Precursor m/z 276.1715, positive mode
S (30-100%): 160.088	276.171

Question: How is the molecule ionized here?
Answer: [M+H]+
Question: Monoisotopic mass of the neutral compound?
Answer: 275.1634
Question: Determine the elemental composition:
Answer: C15H21N3O2
Question: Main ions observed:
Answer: 160.088 C9H10N3+
Question: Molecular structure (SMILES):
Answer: COCC(C)(CCO)Nc1ncnc2c(C)cccc12
Question: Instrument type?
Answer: Bruker timsTOF Pro 2
Question: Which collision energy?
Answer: 20 eV
Question: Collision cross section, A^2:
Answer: 164.7
